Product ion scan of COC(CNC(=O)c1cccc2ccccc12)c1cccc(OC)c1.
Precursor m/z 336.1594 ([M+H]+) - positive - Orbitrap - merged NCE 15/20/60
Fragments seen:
127.054 (2, C10H7+), 145.064 (25, C10H9O+), 155.049 (100, C11H7O+), 304.133 (53, C20H18NO2+)
